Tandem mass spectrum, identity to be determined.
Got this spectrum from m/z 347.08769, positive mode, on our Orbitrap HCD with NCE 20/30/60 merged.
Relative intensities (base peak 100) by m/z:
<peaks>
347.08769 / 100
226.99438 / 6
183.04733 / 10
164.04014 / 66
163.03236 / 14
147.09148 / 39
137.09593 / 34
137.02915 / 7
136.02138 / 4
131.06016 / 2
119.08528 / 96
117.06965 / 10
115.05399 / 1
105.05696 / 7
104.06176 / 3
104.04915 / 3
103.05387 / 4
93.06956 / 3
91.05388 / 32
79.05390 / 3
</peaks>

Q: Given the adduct [M+H]+, what is the neutral mass? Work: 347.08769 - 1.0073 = 346.0804 Da.
56 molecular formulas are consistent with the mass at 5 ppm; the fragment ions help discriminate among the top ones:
C14H14ClF3N4O -1.2 ppm, 97%
C14H16F2N2O4S +1.5 ppm, 98%
C17H18N2O2S2 -1.6 ppm, 98%
C10H15FN8OS2 +2.8 ppm, 98%
Candidate C17H18N2O2S2 preferred (-1.6 ppm, RDBE 10); candidates such as C14H16F2N2O4S achieve the same coverage only with more heteroatom kinds.
How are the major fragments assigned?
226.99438 C8H7N2O2S2+, loss of C9H12
183.04733 C9H11O2S+, loss of C8H8N2S
164.04014 C8H8N2S+, loss of C9H11O2S
163.03236 C8H7N2S+, loss of C9H12O2S
137.02915 C7H7NS+, loss of C10H12NO2S
136.02138 C7H6NS+, loss of C10H13NO2S
119.08528 C9H11+, loss of C8H8N2O2S2
117.06965 C9H9+, loss of C8H10N2O2S2
103.05387 C8H7+, loss of C9H12N2O2S2
Rough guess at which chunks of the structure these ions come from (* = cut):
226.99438 *S(=O)(=O)Nc1nc2c(C)cccc2s1
183.04733 *S(=O)(=O)c1c(C)cc(C)cc1C
164.04014 *Nc1nc2c(C)cccc2s1
163.03236 *Nc1nc2c(C)cccc2s1
Candidate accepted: Cc1cc(C)c(S(=O)(=O)Nc2nc3c(C)cccc3s2)c(C)c1, C17H18N2O2S2.
